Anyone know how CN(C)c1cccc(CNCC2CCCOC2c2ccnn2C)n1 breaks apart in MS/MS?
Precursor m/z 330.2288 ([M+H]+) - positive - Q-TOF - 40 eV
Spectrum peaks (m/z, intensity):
strong (>30%): 164.119 [C9H14N3+] 135.092 [C8H11N2+]
medium (5-30%): 106.065 [C7H8N+] 95.073 [C6H9N+] 94.066 [C6H8N+]
weak (<5%): 167.118 [C9H15N2O+] 120.068 [C7H8N2+]
